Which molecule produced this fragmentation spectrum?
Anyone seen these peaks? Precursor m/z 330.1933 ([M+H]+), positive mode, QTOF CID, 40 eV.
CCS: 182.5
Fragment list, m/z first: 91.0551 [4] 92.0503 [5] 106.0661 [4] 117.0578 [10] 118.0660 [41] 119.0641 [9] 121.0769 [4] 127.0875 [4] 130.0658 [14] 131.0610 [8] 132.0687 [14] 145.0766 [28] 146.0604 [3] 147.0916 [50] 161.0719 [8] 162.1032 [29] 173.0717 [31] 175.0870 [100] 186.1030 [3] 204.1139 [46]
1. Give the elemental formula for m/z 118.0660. C8H8N+
2. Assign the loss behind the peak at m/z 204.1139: C6H10N2O
3. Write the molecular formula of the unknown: C17H23N5O2
4. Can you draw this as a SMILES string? CN1C(=O)CC(NCc2nc(C(C)(C)C)no2)C1c1cccnc1
5. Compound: (4R,5S)-4-{[(3-tert-butyl-1,2,4-oxadiazol-5-yl)methyl]amino}-1-methyl-5-(pyridin-3-yl)pyrrolidin-2-one
